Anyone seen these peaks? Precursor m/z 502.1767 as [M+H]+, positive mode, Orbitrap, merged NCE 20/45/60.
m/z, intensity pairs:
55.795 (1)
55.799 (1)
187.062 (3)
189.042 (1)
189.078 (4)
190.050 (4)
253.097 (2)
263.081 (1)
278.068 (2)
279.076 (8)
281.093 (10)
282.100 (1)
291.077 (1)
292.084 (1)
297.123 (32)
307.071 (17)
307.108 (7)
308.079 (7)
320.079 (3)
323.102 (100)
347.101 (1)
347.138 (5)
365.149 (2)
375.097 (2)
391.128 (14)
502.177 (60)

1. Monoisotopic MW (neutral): 501.1700
2. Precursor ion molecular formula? C28H25FN3O5+
3. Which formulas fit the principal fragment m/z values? 391.128 C22H19N2O5+; 323.102 C18H15N2O4+; 307.071 C17H11N2O4+; 297.123 C17H17N2O3+; 279.076 C16H11N2O3+
4. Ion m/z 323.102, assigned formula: C18H15N2O4+
5. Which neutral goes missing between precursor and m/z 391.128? C6H6FN
6. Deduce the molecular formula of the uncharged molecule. C28H24FN3O5
7. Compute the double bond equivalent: 18
8. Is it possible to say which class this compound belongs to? Organooxygen compounds / Ethers
9. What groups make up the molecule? amide; methoxy; benzene ring; pyridine; aryl fluoride
10. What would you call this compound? Cabozantinib
11. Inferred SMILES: COc1cc2nccc(Oc3ccc(NC(=O)C4(C(=O)Nc5ccc(F)cc5)CC4)cc3)c2cc1OC
